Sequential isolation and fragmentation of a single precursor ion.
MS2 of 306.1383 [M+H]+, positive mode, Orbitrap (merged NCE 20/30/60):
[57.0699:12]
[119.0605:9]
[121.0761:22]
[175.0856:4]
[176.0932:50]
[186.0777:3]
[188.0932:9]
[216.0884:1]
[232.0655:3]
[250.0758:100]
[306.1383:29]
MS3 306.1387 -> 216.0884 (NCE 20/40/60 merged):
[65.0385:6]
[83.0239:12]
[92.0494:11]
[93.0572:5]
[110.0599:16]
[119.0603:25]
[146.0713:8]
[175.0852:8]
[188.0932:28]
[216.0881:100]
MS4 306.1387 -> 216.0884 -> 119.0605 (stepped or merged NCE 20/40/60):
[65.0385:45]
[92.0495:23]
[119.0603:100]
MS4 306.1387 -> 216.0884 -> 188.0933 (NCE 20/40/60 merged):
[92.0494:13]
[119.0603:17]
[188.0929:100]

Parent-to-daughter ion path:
C14H20N5OS+ -(C4H10S)-> C10H10N5O+ -(CO)-> C9H10N5+
{"formula": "C14H19N5OS", "smiles": "Cc1cccc(-c2nc(NC(=O)CSC(C)(C)C)n[nH]2)n1"}
